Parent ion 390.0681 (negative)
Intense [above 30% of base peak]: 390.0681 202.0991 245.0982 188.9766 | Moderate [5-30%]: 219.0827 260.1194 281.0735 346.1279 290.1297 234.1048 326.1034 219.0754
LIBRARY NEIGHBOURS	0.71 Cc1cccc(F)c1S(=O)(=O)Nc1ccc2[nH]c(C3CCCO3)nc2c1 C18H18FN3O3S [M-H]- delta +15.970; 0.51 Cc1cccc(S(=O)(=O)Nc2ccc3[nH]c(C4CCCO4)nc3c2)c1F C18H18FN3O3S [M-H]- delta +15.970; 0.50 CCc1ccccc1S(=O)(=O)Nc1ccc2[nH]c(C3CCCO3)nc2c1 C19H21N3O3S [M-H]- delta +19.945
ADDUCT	[M-H]-
NEUTRAL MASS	391.0757
CANDIDATE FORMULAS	C24H10FN3O2 (-0.8 ppm), C18H18ClN3O3S (-0.9 ppm), C15H16ClF2N3O5 (+1.8 ppm), C13H15F2N5O5S (-2.1 ppm), C21H14ClN3O3 (+7.7 ppm); 173 CHNOPSFCl formulas within 10 ppm
FORMULA	C18H18ClN3O3S
GROUPS	aniline nitrogen; sulfonamide; benzene ring; imidazole; aryl chloride
NAME	2-chloro-3-methyl-N-[2-(oxolan-2-yl)-1H-1,3-benzodiazol-5-yl]benzene-1-sulfonamide
SMILES	Cc1cccc(S(=O)(=O)Nc2ccc3[nH]c(C4CCCO4)nc3c2)c1Cl
INSTRUMENT	Bruker timsTOF Pro 2
COLLISION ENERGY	40 eV
CCS	193.1
